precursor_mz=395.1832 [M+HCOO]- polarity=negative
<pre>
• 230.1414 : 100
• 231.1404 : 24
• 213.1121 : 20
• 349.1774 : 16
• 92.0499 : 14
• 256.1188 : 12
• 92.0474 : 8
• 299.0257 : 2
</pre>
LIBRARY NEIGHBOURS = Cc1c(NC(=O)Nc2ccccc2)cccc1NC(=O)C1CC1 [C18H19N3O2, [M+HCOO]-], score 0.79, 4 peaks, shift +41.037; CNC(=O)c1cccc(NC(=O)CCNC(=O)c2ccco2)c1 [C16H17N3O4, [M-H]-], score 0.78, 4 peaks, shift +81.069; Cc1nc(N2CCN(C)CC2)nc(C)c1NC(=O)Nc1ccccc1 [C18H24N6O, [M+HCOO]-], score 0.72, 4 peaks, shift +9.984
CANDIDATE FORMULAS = C19H22N6O (-1.5 ppm), C18H26N2O5 (+2.4 ppm), C8H25ClF2N10O (-5.5 ppm), C17H27N4O2P (-6.2 ppm); 43 CHNOPSFCl formulas within 10 ppm
FORMULA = C19H22N6O
FRAGMENTS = 349.1774 C19H21N6O-; 256.1188 C13H14N5O-; 230.1414 C12H16N5-; 92.0499 C6H6N-
SMILES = Cc1nc(N2CCC(NC(=O)Nc3ccccc3)CC2)c2cc[nH]c2n1
INSTRUMENT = Bruker timsTOF Pro 2
COLLISION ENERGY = stepped 20/40/60 eV
CCS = 204.1
